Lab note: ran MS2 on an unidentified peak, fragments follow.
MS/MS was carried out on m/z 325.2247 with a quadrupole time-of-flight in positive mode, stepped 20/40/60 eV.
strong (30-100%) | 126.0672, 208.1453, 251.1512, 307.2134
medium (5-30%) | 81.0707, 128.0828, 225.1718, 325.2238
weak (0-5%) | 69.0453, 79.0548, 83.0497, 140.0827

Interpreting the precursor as [M+H]+ gives M = 325.2247 - 1.0073, i.e. 324.2174 Da.
Considering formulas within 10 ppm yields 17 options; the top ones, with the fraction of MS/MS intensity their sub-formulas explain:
C16H28N4O3 +4.0 ppm, 100%
C10H29N8O2P +7.1 ppm, 99%
C9H25FN10O2 +8.7 ppm, 100%
Result: C16H28N4O3 (+4.0 ppm, RDBE 5). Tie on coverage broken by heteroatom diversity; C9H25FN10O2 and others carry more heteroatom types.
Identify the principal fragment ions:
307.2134 C16H27N4O2+, loss of water (H2O)
251.1512 C12H19N4O2+, loss of C4H10O
225.1718 C11H21N4O+, loss of C5H8O2
208.1453 C11H18N3O+, loss of C5H11NO2
128.0828 C5H10N3O+, loss of C11H19NO2
126.0672 C5H8N3O+, loss of C11H21NO2
81.0707 C6H9+, loss of C10H20N4O3
ID: N(C(=O)CC(C)(C)O)C1CCCCC1Cc1nn(C)c(=O)n1C  FORMULA: C16H28N4O3
Any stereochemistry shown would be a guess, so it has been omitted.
